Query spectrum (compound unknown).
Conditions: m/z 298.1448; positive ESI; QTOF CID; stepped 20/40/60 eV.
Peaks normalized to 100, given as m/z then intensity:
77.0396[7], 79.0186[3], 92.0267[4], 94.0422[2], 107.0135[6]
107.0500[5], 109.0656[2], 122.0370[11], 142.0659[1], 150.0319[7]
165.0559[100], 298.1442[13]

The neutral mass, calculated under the [M+H]+ assumption, is 298.1448 - 1.0073 = 297.1375 Da.
Formula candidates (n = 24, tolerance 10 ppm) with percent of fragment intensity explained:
C15H20FNO4 -0.4 ppm, 94%
C10H21ClFN5O2 +2.5 ppm, 79%
C18H19NO3 +3.5 ppm, 95%
C8H17F2N7O3 +4.8 ppm, 83%
C15H23NO3S -7.9 ppm, 94%
C18H19NO3 was retained as the molecular formula: +3.5 ppm, RDBE 10, best fragment agreement.
Taking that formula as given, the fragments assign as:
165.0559 C9H9O3+, loss of C9H11N
122.0370 C7H6O2+, loss of C11H14NO
107.0500 C7H7O+, loss of C11H13NO2
92.0267 C6H4O+, loss of C12H16NO2
77.0396 C6H5+, loss of C12H15NO3; phenyl
Suggested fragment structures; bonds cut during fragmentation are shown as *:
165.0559 *C(=O)c1cc(OC)ccc1OC
77.0396 *c1ccccc1*
Confirmed: COc1ccc(OC)c(C(=O)N2CCc3ccccc3C2)c1 (C18H19NO3).
